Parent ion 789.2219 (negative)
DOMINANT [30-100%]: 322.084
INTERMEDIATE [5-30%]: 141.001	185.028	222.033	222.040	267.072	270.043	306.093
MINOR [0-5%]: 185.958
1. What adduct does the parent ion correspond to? [2M-H]-
2. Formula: C17H21N3O6S
3. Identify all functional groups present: carboxylic acid; sulfonamide; benzene ring; pyrazole
4. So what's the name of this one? 2-ethoxy-5-{[1-(oxan-4-yl)-1H-pyrazol-3-yl]sulfamoyl}benzoic acid
5. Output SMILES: c1(S(=O)(=O)Nc2ccn(C3CCOCC3)n2)ccc(OCC)c(C(=O)O)c1
6. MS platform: Bruker timsTOF Pro 2
7. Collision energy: 60 eV
8. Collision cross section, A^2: 251.2
